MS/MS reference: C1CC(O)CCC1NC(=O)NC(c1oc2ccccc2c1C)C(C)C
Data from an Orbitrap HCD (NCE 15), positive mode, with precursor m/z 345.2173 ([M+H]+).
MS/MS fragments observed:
large, > 30 %: 72.081 [C4H10N+], 187.112 [C13H15O+]
medium, 5–30 %: 213.160 [C11H21N2O2+]
